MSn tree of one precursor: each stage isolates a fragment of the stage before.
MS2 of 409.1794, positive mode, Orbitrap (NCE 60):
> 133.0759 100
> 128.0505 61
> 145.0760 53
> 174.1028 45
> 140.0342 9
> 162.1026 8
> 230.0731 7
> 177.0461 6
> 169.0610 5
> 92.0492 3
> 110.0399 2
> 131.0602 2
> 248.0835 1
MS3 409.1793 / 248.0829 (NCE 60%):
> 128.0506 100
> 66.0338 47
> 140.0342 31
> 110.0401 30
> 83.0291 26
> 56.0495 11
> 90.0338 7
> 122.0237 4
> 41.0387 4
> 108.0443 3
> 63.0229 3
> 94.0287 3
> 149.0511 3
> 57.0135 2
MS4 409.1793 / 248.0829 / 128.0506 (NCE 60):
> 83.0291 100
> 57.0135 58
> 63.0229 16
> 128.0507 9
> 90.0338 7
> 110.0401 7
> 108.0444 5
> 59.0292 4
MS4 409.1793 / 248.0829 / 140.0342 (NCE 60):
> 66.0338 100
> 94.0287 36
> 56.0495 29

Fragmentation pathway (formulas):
C21H22FN6O2+, minus C9H11N3 gives C12H11FN3O2+
Question: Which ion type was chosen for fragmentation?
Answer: [M+H]+
Question: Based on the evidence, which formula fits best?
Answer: C21H21FN6O2
Question: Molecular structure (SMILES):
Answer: O=C(NCc1ncccc1F)c1coc(CCNCCc2nc3ccccc3[nH]2)n1
